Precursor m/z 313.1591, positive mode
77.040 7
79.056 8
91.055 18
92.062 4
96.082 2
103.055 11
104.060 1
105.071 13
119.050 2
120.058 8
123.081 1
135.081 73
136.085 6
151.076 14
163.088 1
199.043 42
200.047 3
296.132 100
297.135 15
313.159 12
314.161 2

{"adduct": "[M+H]+", "neutral_mass": "312.1508", "formula": "C15H24N2O3S", "fragments": "296.132 C15H22NO3S+, 199.043 C9H11O3S+, 135.081 C9H11O+, 105.071 C8H9+, 91.055 C7H7+", "groups": "methoxy, primary amine, sulfonamide, benzene ring, piperidine", "smiles": "COc1cc(C)c(S(=O)(=O)N2CCC(CN)CC2)cc1C", "instrument": "Bruker timsTOF Pro 2", "collision_energy": "stepped 20/40/60 eV"}
